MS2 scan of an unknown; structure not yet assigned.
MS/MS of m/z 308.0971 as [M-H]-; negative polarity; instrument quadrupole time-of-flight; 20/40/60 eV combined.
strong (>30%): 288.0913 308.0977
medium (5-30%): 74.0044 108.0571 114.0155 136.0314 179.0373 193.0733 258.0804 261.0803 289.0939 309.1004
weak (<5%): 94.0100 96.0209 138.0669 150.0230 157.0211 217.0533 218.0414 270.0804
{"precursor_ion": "C13H12F2N5O2-", "formula": "C13H13F2N5O2", "smiles": "O=C(NCC1CCOC1c1ncn[nH]1)c1ncc(F)cc1F", "name": "3,5-difluoro-N-{[(2S,3S)-2-(1H-1,2,4-triazol-5-yl)oxolan-3-yl]methyl}pyridine-2-carboxamide"}
